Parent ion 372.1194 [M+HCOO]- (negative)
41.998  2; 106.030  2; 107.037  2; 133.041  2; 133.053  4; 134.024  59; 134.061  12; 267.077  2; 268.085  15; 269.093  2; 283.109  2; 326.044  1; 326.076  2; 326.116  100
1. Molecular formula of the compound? C17H17N3O4
2. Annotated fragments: 326.116 C17H16N3O4-, 268.085 C15H12N2O3-, 134.061 C8H8NO-, 134.024 C7H4NO2-, 133.053 C8H7NO-
3. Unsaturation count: 11
4. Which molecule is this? N-[4-(carbamoylmethoxy)phenyl]-6-cyclopropyl-2-oxo-1,2-dihydropyridine-4-carboxamide
5. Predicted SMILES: NC(=O)COc1ccc(NC(=O)c2cc(C3CC3)[nH]c(=O)c2)cc1
6. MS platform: Orbitrap ID-X
7. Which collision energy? merged NCE 15/20/60
